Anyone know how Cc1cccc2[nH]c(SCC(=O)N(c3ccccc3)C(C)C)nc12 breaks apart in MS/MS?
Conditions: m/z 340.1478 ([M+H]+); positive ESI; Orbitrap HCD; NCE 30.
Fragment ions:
(340.149, 10), (205.043, 100), (177.047, 7), (136.112, 7)
